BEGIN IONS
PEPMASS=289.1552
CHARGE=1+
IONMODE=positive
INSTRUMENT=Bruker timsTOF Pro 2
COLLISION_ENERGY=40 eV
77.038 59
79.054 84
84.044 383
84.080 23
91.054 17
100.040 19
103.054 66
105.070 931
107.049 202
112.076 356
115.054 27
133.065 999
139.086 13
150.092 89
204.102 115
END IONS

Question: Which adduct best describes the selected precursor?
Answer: [M+H]+
Question: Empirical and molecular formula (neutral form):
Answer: C16H20N2O3
Question: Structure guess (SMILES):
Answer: CCN1CC(C(=O)NC2COc3ccccc3C2)CC1=O
